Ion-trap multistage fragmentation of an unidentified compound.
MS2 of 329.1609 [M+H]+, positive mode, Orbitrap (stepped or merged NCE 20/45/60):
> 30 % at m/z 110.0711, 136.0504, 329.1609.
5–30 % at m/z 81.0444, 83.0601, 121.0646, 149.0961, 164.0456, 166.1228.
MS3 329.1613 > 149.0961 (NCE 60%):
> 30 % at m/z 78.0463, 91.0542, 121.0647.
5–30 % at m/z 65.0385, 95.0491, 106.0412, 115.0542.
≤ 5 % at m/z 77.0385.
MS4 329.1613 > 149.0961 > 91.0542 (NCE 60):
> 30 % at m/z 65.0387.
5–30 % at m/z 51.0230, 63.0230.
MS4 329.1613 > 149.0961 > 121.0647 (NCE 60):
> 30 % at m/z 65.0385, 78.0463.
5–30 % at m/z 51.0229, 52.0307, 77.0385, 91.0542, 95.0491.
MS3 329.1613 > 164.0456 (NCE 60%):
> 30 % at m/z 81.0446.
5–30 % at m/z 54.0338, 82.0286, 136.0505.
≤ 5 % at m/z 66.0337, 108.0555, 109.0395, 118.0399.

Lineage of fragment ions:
C17H21N4O3+ -(C7H8N4O2)-> C10H13O+ -(C3H6O)-> C7H7+
C17H21N4O3+ -(C7H8N4O2)-> C10H13O+ -(C2H4)-> C8H9O+
C17H21N4O3+ -(C10H15NO)-> C7H6N3O2+
formula: C17H20N4O3
smiles: N1C(=O)N(CCCc2cccc(OC)c2)C(=O)C1Cc1cnc[nH]1
